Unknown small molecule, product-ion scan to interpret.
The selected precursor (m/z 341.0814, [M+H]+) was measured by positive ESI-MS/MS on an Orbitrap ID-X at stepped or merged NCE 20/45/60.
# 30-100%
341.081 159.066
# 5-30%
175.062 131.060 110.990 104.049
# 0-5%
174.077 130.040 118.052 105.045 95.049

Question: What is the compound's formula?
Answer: C15H12N6O2S
Question: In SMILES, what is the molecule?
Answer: O=C(NCc1nc(-c2ccc3nnn(C)c3c2)no1)c1cccs1
